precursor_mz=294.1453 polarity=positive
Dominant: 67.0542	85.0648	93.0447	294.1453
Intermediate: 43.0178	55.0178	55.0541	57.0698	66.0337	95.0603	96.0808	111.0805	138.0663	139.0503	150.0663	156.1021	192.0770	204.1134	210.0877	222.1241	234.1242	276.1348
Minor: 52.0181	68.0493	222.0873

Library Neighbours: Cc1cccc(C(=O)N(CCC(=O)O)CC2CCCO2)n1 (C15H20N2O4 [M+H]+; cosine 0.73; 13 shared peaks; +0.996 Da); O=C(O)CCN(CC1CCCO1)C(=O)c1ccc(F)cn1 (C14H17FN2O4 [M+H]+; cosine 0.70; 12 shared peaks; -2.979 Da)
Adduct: [M+H]+
Candidate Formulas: C14H25ClFNS (0.0 ppm), C14H19N3O4 (+1.6 ppm), C15H15N7 (-3.0 ppm), C17H18F3N (-3.8 ppm); 10 CHNOPSFCl formulas within 5 ppm
Formula: C14H19N3O4
Fragments: 93.0447 C5H5N2+; 85.0648 C5H9O+; 67.0542 C5H7+
Groups: carboxylic acid; amide; pyrimidine
Smiles: n1cnc(C(=O)N(CCC(=O)O)CC2CCCO2)cc1C
Instrument: Orbitrap ID-X, MSn scans merged into one pseudo-MS2
Collision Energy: NCE 20/30/40/60 merged
